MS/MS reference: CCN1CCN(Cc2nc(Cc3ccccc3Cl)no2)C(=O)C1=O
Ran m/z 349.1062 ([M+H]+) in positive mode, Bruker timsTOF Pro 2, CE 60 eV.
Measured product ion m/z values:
intense (>30%) | 125.0163 [C7H6Cl+]
moderate (5-30%) | 89.0397 [C7H5+], 99.0007, 99.0927 [C5H11N2+], 127.0875 [C6H11N2O+]
faint (<5%) | 82.0665 [C5H8N+], 99.0566 [C4H7N2O+]
